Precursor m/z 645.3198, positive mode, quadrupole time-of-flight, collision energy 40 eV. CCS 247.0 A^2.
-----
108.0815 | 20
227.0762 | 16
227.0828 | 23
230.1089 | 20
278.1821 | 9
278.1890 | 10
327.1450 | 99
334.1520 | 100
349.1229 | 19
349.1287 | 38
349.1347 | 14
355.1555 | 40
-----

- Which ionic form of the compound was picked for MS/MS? [2M+Na]+
- Enter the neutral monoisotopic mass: 311.1634
- Which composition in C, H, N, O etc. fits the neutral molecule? C18H21N3O2
- Assign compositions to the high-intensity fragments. 334.1520 C18H21N3NaO2+, 108.0815 C7H10N+
- What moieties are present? amide, benzene ring
- Tentative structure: Cc1ccc(CNC(=O)c2ccc(NC(=O)C3CC3)cc2)n1C
- Putative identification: 4-cyclopropaneamido-N-[(1,5-dimethyl-1H-pyrrol-2-yl)methyl]benzamide
